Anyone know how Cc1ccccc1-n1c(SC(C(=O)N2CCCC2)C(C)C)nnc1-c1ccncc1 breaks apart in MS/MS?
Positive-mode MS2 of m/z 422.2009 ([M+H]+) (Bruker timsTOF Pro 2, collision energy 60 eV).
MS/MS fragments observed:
269.086 , 100 "C14H13N4S+"
105.045 , 71
210.103 , 43
120.056 , 39
98.061 , 25 "C5H8NO+"
207.092 , 19
235.098 , 16 "C14H11N4+"
80.050 , 14 "C5H6N+"
CCS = 208.5
